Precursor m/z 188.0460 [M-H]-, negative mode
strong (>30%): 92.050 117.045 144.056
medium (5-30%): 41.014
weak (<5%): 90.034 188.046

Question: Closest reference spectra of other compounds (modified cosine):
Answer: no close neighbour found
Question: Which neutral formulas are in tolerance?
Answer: C6H11ClF3N (+0.3 ppm), C9H7N3O2 (-2.9 ppm)
Question: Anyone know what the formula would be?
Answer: C9H7N3O2
Question: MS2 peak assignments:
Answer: 144.056 C8H6N3-
Question: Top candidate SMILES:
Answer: O=C(O)c1cnn(-c2ccccc2)n1
Question: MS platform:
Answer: Orbitrap ID-X
Question: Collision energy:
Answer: merged NCE 15/20/60
